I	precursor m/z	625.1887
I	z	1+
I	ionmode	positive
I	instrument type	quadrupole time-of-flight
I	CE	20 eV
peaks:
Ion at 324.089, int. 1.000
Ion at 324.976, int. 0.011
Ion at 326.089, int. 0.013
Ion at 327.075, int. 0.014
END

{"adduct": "[2M+Na]+", "formula": "C14H15N5OS"}
